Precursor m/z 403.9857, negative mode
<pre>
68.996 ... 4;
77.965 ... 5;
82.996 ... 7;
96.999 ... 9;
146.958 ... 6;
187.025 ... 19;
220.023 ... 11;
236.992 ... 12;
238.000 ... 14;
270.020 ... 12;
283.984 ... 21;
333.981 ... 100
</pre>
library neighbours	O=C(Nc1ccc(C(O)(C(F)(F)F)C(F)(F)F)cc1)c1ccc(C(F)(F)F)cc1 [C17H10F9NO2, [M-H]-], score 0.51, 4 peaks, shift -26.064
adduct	[M-H]-
candidate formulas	C15H7F4NO6S (-0.1 ppm), C13H9F6NO3S2 (+0.4 ppm), C13HF6N5O4 (-0.7 ppm); 102 CHNOPSFCl formulas within 5 ppm
formula	C13H9F6NO3S2
class	Benzene and substituted derivatives / Sulfanilides
groups	alcohol; aniline nitrogen; sulfonamide; benzene ring; thiophene; trifluoromethyl
smiles	O=S(=O)(Nc1ccc(C(O)(C(F)(F)F)C(F)(F)F)cc1)c1cccs1
instrument	Orbitrap ID-X
collision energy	NCE 60%
